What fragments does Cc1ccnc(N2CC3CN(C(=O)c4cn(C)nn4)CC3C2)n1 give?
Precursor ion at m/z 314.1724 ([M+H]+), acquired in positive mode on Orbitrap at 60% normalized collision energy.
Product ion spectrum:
m/z	42.0337	44.0493	56.0493	58.0648	80.0491	82.0284	82.0649	84.0440	94.0647	95.0600	96.0806	99.0913	122.0710	136.0867	148.0866	160.0866	172.0866	174.1025	198.1023	205.1447
intensity	22	11	3	9	4	46	5	100	4	6	3	8	11	55	8	20	9	14	3	8
label	C2H4N+	C2H6N+	-	-	C5H6N+	-	C5H8N+	-	C6H8N+	C5H7N2+	C6H10N+	-	C6H8N3+	C7H10N3+	C8H10N3+	C9H10N3+	C10H10N3+	C10H12N3+	-	C11H17N4+
